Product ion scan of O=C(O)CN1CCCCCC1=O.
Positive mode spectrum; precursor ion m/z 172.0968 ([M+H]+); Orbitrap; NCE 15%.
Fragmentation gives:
# 30-100%
172.097 [C8H14NO3+] 154.086 [C8H12NO2+] 126.091 [C7H12NO+]
# 5-30%
98.096 [C6H12N+]
